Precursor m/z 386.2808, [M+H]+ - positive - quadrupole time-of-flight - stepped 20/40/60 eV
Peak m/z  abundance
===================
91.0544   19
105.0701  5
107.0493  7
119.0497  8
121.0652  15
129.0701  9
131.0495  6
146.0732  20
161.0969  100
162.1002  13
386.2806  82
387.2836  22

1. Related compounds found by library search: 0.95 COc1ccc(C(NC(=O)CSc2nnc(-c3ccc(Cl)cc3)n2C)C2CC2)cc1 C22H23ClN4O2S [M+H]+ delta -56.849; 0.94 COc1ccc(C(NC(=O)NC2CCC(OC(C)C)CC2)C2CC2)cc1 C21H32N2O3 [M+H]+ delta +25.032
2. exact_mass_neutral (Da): 385.2729
3. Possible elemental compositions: C16H35N9S (-0.2 ppm), C20H36FN3O3 (-1.4 ppm), C23H35N3O2 (+1.5 ppm), C20H39ClF3N (+3.1 ppm), C16H32FN9O (+5.6 ppm); 23 CHNOPSFCl formulas within 10 ppm
4. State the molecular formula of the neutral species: C23H35N3O2
5. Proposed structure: c1cc(C(NC(=O)CN2CCN(C3CCC3)CC(C)C2)C2CC2)ccc1OC
